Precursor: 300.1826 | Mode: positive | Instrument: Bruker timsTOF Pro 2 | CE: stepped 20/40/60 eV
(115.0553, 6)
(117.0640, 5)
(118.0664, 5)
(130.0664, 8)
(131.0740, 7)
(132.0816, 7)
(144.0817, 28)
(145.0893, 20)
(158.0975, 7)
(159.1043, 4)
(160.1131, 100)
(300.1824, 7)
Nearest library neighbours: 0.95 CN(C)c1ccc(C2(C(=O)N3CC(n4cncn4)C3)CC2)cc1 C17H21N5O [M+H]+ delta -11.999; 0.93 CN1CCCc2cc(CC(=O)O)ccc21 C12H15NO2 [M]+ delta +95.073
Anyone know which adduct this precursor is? [M+H]+
Give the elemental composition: C16H21N5O
Label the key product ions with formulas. 160.1131 C11H14N+, 158.0975 C11H12N+, 145.0893 C10H11N+, 144.0817 C10H10N+, 130.0664 C9H8N+
Translate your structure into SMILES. CC(NC(=O)C1(c2ccc(N(C)C)cc2)CC1)c1nc[nH]n1
